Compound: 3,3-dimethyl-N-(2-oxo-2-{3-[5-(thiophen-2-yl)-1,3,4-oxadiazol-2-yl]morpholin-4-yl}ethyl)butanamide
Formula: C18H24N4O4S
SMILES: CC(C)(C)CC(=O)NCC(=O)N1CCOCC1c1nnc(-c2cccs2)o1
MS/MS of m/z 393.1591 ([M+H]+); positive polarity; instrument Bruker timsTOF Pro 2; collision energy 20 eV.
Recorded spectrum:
mz_array = [86.061,99.082,128.108,153.013,156.103,238.065,295.087,393.160]
intensity_array = [407,42,56,134,249,999,182,156]
ann = ["C4H8NO+","C6H11O+","C7H14NO+","C6H5N2OS+","C8H14NO2+","","C12H15N4O3S+","C18H25N4O4S+"]
